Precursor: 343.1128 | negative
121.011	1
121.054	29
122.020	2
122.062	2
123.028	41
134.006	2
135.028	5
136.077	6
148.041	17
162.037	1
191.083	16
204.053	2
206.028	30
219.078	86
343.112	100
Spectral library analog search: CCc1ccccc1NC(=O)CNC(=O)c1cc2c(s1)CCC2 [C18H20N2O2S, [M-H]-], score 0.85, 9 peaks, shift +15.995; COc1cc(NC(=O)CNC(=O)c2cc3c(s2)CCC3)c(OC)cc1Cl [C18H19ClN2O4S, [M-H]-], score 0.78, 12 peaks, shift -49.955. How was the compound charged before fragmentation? [M-H]-. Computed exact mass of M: 344.1195. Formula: C18H20N2O3S. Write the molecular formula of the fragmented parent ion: C18H19N2O3S-. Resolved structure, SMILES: COc1ccc(C)cc1NC(=O)CNC(=O)c1cc2c(s1)CCC2. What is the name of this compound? 2-({4H,5H,6H-cyclopenta[b]thiophen-2-yl}formamido)-N-(2-methoxy-5-methylphenyl)acetamide. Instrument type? Bruker timsTOF Pro 2. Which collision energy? 20/40/60 eV combined. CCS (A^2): 190.2.
